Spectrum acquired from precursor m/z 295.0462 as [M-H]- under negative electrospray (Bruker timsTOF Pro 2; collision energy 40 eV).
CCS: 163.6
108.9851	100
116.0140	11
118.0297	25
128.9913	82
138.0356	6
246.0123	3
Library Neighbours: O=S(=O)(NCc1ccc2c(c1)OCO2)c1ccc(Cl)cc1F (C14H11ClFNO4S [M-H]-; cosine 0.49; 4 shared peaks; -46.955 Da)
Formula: C14H11ClF2N2O
Precursor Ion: C14H10ClF2N2O-
Fragments: 138.0356 C7H5FNO-; 128.9913 C6H3ClF-; 118.0297 C7H4NO-; 116.0140 C7H2NO-; 108.9851 C6H2Cl-
Smiles: NC(=O)c1ccc(NCc2ccc(Cl)c(F)c2)cc1F
